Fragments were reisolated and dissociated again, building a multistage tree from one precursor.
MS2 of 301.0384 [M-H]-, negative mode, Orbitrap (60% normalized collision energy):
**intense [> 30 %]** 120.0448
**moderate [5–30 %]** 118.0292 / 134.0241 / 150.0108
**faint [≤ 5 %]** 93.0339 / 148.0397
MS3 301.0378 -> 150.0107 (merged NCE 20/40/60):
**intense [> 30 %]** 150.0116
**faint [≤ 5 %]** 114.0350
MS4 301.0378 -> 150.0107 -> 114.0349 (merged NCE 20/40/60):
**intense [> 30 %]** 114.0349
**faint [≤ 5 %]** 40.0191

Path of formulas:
C15H10ClN2O3- -(C7H5NO3)-> C8H5ClN- -(ClH)-> C8H4N-
1. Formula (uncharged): C15H11ClN2O3
2. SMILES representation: O=C(Cn1c(=O)oc2ccccc21)Nc1ccc(Cl)cc1
